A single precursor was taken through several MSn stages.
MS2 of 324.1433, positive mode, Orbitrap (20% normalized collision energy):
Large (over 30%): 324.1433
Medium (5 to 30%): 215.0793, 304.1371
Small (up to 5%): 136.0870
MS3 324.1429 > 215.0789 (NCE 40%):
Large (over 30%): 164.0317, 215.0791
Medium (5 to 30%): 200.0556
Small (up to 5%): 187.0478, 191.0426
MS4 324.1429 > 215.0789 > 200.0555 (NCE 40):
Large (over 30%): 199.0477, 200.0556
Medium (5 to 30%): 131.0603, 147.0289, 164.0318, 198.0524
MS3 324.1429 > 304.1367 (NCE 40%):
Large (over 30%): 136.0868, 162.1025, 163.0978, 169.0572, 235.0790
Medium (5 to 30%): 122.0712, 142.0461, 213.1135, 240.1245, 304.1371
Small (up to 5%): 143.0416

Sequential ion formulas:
C15H17F3N5+ -(C5H7N3)-> C10H10F3N2+ -(CH3)-> C9H7F3N2+
C15H17F3N5+ -(FH)-> C15H16F2N5+
ADDUCT: [M+H]+
FORMULA: C15H16F3N5
SMILES: Cc1cncnc1N1CCN(c2ccc(C(F)(F)F)cn2)CC1
